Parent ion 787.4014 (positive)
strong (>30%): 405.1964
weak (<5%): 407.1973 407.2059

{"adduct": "[2M+Na]+", "formula": "C23H27FN2O2", "instrument": "Bruker timsTOF Pro 2", "collision_energy": "40 eV", "ccs": "276.2"}
